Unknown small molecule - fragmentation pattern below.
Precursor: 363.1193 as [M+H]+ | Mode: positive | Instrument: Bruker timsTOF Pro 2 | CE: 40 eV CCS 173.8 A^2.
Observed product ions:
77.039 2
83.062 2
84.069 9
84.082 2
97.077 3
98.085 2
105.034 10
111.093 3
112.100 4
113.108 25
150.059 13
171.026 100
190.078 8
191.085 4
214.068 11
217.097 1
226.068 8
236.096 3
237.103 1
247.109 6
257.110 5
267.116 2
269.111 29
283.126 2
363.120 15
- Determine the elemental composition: C15H20F2N2O4S
- Title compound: 1-[(2,2-difluoro-1,3-dioxaindan-4-yl)methyl]-4-(2-methanesulfonylethyl)piperazine
- Any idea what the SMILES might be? CS(=O)(=O)CCN1CCN(Cc2cccc3c2OC(F)(F)O3)CC1
